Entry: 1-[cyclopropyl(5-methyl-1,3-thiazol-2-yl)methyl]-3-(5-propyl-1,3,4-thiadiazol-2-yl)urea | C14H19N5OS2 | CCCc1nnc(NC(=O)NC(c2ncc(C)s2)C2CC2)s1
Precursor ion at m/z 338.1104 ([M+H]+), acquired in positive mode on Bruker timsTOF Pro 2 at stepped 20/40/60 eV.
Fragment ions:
69.008 | 2.3; 112.022 | 5.6; 119.073 | 2.0; 127.033 | 2.7; 137.030 | 20.8; 144.059 | 7.7; 150.037 | 23.4; 152.053 | 100.0; 154.049 | 5.6; 169.080 | 2.2; 170.039 | 18.6; 195.060 | 7.2
